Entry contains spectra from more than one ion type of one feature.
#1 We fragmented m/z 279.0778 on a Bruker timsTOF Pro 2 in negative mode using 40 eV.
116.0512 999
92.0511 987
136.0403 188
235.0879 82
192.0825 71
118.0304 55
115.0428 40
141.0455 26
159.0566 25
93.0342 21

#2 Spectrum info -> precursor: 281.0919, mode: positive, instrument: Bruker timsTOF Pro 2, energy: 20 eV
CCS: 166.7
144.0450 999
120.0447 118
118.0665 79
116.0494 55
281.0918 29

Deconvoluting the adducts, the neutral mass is 280.0851 from 279.0778 as [M-H]-; 280.0846 from 281.0919 as [M+H]+.
FORMULA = C16H12N2O3
FRAGMENTS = from the [M-H]- precursor, 235.0879 C15H11N2O-; 136.0403 C7H6NO2-; 118.0304 C7H4NO-; 116.0512 C8H6N-; 92.0511 C6H6N-
SMILES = O=C(O)c1ccc(NC(=O)c2cccc3cc[nH]c23)cc1
NAME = 4-(1H-indole-7-amido)benzoic acid
